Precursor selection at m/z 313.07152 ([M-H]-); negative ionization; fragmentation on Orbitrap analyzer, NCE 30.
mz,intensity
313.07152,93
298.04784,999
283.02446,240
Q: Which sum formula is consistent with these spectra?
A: C17H14O6
Q: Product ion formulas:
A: 298.04784 C16H10O6-, 283.02446 C15H7O6-
Q: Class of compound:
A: Phenylpropanoids and polyketides / Flavonoids
Q: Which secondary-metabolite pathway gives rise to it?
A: Shikimates and Phenylpropanoids / Flavonoids
Q: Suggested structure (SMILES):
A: c12c(O)cc(OC)cc1oc(-c1ccc(O)cc1)c(OC)c2=O
Q: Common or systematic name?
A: Kumatakenin
